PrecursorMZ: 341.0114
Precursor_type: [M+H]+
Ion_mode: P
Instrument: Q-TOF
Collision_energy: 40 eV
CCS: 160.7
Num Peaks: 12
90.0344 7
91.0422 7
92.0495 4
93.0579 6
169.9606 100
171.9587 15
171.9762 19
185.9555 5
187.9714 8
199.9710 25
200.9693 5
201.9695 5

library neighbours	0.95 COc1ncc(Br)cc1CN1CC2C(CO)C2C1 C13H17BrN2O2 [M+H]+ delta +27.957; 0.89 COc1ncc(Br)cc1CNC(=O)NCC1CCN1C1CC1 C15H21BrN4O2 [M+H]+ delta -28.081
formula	C11H12BrF3N2O2
rdbe	5
smiles	COc1ncc(Br)cc1CNC(=O)C(C)C(F)(F)F
